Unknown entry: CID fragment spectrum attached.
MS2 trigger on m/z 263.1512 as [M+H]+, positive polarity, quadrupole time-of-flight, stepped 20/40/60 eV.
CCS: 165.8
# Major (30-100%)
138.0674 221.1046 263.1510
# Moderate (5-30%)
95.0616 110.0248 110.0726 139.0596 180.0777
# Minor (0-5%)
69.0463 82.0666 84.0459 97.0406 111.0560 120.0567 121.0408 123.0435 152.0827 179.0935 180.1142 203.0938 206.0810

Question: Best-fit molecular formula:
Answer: C13H18N4O2
Question: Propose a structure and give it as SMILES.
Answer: o1nc(C(=O)Nc2c(C)nn(C(C)C)c2C)cc1C
